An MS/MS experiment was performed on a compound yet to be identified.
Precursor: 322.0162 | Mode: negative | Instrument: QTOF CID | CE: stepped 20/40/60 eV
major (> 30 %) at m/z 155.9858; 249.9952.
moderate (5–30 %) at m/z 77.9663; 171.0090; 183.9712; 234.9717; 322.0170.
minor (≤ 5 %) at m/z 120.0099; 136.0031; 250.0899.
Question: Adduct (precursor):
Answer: [M-H]-
Question: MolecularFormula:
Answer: C11H14ClNO6S
Question: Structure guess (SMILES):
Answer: COc1cc(Cl)c(S(=O)(=O)NCCC(=O)O)cc1OC
Question: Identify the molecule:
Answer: 3-(2-chloro-4,5-dimethoxybenzenesulfonamido)propanoic acid
